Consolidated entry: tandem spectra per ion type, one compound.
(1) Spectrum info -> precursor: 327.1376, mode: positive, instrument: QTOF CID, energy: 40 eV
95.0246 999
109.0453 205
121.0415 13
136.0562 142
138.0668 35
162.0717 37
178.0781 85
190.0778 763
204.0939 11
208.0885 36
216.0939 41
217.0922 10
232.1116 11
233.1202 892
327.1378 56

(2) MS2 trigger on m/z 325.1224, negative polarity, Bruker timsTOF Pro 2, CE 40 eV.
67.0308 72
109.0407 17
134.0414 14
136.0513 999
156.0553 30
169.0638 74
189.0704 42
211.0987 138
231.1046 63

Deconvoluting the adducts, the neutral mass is 326.1303 from 327.1376 as [M+H]+; 326.1297 from 325.1224 as [M-H]-.
What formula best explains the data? C16H15FN6O
Which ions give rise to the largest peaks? from the [M+H]+ precursor, 233.1202 C12H14FN4+; 190.0778 C10H9FN3+; 178.0781 C9H9FN3+; 109.0453 C7H6F+; 95.0246 C4H3N2O+
Give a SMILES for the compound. C1CN(C(=O)c2cc[nH]n2)Cc2nnc(Cc3ccccc3F)n21
